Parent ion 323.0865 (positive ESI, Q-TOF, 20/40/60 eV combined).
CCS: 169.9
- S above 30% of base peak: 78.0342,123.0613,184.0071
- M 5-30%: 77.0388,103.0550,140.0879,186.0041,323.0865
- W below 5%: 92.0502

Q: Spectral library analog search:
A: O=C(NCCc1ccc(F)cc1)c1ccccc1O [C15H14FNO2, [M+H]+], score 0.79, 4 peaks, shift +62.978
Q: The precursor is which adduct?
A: [M+H]+
Q: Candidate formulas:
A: C8H15FN8OS2 (-0.6 ppm), C15H15FN2O3S (+1.5 ppm), C12H20Cl2N4S (+2.0 ppm), C17H16ClFO3 (+6.3 ppm), C15H15F5S (-7.0 ppm); 85 CHNOPSFCl formulas within 10 ppm
Q: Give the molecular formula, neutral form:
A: C15H15FN2O3S
Q: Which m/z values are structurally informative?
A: 77.0388 = phenyl
Q: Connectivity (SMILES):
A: S(=O)(=O)(CC(=O)NCCc1ccc(F)cc1)c1ccccn1
